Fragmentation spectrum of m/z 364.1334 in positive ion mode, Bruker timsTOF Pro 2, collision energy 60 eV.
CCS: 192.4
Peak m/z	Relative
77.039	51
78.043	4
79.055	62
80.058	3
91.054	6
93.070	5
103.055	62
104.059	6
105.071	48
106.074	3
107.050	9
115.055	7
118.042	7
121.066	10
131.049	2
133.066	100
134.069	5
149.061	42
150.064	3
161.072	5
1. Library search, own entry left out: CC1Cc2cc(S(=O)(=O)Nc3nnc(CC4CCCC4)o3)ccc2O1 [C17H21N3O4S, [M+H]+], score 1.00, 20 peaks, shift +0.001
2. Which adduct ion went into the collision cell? [M+H]+
3. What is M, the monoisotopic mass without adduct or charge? 363.1253
4. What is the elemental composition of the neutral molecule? C17H21N3O4S
5. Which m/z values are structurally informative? 91.054 = benzyl/tropylium, 77.039 = phenyl
6. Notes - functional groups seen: sulfonamide; benzene ring
7. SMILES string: CC1Cc2cc(S(=O)(=O)Nc3nnc(C4CCCCC4)o3)ccc2O1
